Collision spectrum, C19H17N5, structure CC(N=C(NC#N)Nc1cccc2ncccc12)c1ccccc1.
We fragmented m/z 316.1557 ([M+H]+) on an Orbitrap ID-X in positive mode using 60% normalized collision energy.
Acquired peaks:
TALL [>30%]:
105.070 [C8H9+]; 170.072 [C10H8N3+]; 195.067 [C11H7N4+]
MEDIUM [5-30%]:
103.054 [C8H7+]; 129.057 [C9H7N+]; 145.076 [C9H9N2+]
SHORT [<5%]:
79.054 [C6H7+]
